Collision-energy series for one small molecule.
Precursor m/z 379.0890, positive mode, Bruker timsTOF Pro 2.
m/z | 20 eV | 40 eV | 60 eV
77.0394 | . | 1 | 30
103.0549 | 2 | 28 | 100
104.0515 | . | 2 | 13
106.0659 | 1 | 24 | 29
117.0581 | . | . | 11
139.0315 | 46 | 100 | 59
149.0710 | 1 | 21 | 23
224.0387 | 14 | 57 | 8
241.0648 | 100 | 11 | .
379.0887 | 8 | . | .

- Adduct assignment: [M+H]+
- Dominant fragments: 224.0387 C10H10NO3S+; 149.0710 C8H9N2O+; 139.0315 C8H8Cl+; 117.0581 C8H7N+; 106.0659 C7H8N+; 103.0549 C8H7+; 77.0394 C6H5+
- Deduce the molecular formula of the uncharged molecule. C18H19ClN2O3S
- Please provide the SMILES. CC(NC(=O)c1cccc(N2CCCS2(=O)=O)c1)c1ccc(Cl)cc1
